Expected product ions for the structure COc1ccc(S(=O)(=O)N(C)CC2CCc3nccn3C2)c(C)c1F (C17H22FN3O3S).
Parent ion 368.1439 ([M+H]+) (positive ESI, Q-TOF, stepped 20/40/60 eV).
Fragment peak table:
81.0447 42 C4H5N2+
82.0528 179 C4H6N2+
84.0809 31 C5H10N+
95.0605 93 C5H7N2+
96.0681 53 C5H8N2+
107.0609 63 C6H7N2+
121.0765 606 C7H9N2+
122.0838 218 C7H10N2+
136.0996 55 C8H12N2+
150.1031 75 C8H12N3+
164.1189 32
368.1441 999 C17H23FN3O3S+
CCS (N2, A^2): 181.8
